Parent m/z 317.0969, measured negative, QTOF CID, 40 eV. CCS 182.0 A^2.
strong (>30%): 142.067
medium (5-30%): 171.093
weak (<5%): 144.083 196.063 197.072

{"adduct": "[M-H]-", "formula": "C16H18N2O3S", "smiles": "CSCCC(NC(=O)c1cc(C)nc2ccccc12)C(=O)O"}
